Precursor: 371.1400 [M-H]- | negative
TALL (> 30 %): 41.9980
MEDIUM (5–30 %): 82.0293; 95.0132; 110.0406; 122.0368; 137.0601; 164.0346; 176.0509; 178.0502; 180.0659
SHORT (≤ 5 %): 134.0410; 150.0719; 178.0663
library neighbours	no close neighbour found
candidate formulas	C20H21FN2O4 (-3.4 ppm), C12H23ClF2N6O3 (-4.2 ppm), C23H23ClF2 (+4.4 ppm); 48 CHNOPSFCl formulas within 5 ppm
formula	C20H21FN2O4
fragments	164.0346 C8H6NO3-, 122.0368 C7H6O2-, 110.0406 C6H5FN-, 82.0293 C4H4NO-, 41.9980 CNO-
diagnostic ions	41.9980 = cyanate
smiles	COc1cc(OC)cc(C(=O)NCC2CC(=O)N(c3ccc(F)cc3)C2)c1
instrument	Orbitrap ID-X
collision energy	NCE 60
